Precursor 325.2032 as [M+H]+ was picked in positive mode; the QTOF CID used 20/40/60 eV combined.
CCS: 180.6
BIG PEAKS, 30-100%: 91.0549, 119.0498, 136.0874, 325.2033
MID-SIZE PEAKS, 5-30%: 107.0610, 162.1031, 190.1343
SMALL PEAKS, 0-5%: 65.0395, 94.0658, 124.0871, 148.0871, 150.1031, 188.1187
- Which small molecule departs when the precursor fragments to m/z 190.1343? C8H9NO
- Identify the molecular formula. C19H24N4O
- Predicted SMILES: Cc1cc(C)nc(N2CCC(NC(=O)c3ccccc3C)CC2)n1
